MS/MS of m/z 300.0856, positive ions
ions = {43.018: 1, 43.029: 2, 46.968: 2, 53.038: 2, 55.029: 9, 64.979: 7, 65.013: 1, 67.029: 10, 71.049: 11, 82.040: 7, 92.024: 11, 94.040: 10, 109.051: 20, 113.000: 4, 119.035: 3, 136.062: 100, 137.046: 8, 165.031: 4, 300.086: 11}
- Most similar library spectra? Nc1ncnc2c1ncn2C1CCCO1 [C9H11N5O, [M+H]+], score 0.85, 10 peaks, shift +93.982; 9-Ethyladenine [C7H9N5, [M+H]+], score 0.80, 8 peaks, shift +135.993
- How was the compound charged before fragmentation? [M+H]+
- What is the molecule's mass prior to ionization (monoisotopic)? 299.0783
- Possible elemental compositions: C10H14N5O4P (-0.1 ppm), C11H13F4NO4 (+0.8 ppm), C10H18ClNO7 (+3.8 ppm), C8H15ClFN5O4 (-4.5 ppm), C20H13NS (+4.9 ppm); 21 CHNOPSFCl formulas within 5 ppm
- what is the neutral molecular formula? C10H14N5O4P
- Which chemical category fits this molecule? Organoheterocyclic compounds > Imidazopyrimidines > Purines and purine derivatives
- Structure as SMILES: Nc1ncc2ncn(CC3(OCP(=O)(O)O)CC3)c2n1
- Which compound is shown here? Besifovir
- Instrument: Orbitrap ID-X, MSn scans merged into one pseudo-MS2
- Collision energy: stepped or merged NCE 20/30/40/60
